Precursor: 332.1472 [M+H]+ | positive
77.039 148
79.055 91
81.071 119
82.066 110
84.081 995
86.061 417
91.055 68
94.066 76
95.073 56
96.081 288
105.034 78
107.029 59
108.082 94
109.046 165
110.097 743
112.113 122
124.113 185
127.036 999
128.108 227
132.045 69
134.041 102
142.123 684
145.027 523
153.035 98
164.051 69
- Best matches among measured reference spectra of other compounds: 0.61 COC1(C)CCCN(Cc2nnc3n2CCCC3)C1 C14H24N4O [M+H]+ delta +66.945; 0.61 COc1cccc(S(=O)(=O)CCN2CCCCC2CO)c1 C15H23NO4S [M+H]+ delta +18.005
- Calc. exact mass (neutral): 331.1395
- Molecular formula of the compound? C16H20F3NO3
- Which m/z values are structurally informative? 84.081 = tetrahydropyridinium (piperidine type)
- Give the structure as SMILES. C1CC(O)C(C)(C)CN1C(=O)COc1ccccc1C(F)(F)F
- Instrument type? Bruker timsTOF Pro 2
- CE: 60 eV
- Collision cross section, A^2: 171.6
